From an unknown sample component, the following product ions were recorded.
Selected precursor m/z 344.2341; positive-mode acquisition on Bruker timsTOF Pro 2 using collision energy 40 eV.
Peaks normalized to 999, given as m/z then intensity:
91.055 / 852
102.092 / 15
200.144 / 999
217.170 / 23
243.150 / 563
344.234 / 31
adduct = [M+H]+
neutral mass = 343.2260
precursor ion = C20H30N3O2+
fragments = 243.150 C15H19N2O+; 200.144 C14H18N+; 91.055 C7H7+
diagnostic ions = 91.055 = benzyl/tropylium
formula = C20H29N3O2
rdbe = 8
groups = tertiary amine, urea, benzene ring, piperidine, pyrrolidine
smiles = O=C(NCC1CCCO1)NC1CC2CCC(C1)N2Cc1ccccc1
